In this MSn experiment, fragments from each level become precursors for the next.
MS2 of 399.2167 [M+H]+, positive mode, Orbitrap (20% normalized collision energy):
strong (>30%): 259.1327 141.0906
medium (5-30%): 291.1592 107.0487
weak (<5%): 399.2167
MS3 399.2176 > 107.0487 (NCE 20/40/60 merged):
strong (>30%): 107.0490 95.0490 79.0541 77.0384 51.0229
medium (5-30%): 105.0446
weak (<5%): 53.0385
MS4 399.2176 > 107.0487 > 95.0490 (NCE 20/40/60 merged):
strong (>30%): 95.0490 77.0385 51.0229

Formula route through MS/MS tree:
C24H31O5+ -(C17H24O4)-> C7H7O+ -(C)-> C6H7O+
Question: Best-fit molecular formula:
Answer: C24H30O5
Question: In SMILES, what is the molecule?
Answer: COc1ccccc1C1C2=C(CC(C)(C)CC2=O)OC2(O)CC(C)(C)CC(=O)C12
Question: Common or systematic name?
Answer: 4a-hydroxy-9-(2-methoxyphenyl)-3,3,6,6-tetramethyl-3,4,4a,5,6,7,9,9a-octahydro-1H-xanthene-1,8(2H)-dione
